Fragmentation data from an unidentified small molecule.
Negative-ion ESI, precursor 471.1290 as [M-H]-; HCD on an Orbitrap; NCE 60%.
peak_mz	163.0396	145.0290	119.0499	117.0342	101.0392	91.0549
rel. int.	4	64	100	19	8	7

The [M-H]- assignment implies a neutral mass of 471.1290 + 1.0073 = 472.1363 Da.
With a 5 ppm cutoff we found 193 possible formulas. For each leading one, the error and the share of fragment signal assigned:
C19H25ClN4O8 +0.4 ppm, 100%
C20H28F4O4S2 -0.5 ppm, 100%
C24H24O10 -1.4 ppm, 100%
Tied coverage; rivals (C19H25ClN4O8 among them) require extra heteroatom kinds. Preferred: C24H24O10, -1.4 ppm, RDBE 13.
Main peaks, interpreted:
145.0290 C9H5O2-, loss of C15H18O8
119.0499 C8H7O-, loss of C16H16O9
117.0342 C8H5O-, loss of C16H18O9
101.0392 C8H5-, loss of C16H18O10
91.0549 C7H7-, loss of C17H16O10
Which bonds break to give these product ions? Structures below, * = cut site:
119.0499 *C=Cc1ccc(O)cc1
117.0342 *C=Cc1ccc(O)cc1
The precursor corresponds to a C24H24O10 species with structure O=C(C=Cc1ccc(O)cc1)OCC1OC(OC(=Cc2ccccc2)C(=O)O)C(O)C(O)C1O.
Chemical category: Fatty acyl glycosides
